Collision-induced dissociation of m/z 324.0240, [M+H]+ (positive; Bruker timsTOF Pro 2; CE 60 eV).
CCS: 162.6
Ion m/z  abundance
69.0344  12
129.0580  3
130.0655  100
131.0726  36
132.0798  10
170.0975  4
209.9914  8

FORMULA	C14H14BrNO3
FRAGMENTS	209.9914 C9H9BrN+; 170.0975 C12H12N+; 130.0655 C9H8N+; 69.0344 C4H5O+
GROUPS	carboxylic acid; amide; benzene ring; aryl bromide
SMILES	O=C(C1CC1)N1CCC(C(=O)O)c2cc(Br)ccc21
NAME	6-bromo-1-cyclopropanecarbonyl-1,2,3,4-tetrahydroquinoline-4-carboxylic acid
